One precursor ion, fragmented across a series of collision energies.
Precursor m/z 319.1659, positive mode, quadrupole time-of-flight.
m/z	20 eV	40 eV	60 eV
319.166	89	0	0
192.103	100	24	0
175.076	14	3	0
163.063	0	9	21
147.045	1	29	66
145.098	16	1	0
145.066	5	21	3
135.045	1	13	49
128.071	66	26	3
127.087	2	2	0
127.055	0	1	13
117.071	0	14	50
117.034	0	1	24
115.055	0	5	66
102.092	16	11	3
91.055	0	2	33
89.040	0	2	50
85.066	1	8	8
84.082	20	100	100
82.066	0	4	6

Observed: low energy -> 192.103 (C11H14NO2+) base peak; high energy -> 84.082 (C5H10N+) base peak.
Adduct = [M+H]+
Fragments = 192.103 C11H14NO2+, 175.076 C11H11O2+, 163.063 C9H9NO2+, 147.045 C9H7O2+, 145.098 C6H13N2O2+, 145.066 C10H9O+, 135.045 C8H7O2+, 128.071 C6H10NO2+
Formula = C17H22N2O4
Smiles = C1CC1(CNC(=O)N1CCCC(O)C1)c1ccc2c(c1)OCO2
